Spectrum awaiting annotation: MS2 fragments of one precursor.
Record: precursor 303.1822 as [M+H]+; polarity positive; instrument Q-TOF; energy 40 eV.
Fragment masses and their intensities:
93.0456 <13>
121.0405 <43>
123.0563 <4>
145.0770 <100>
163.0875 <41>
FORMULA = C16H22N4O2
SMILES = CC(C)Nc1ncccc1C(=O)N1CCCC2C(=O)NCC21
NAME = (4aR,7aS)-1-{2-[(propan-2-yl)amino]pyridine-3-carbonyl}-octahydro-1H-pyrrolo[3,4-b]pyridin-5-one
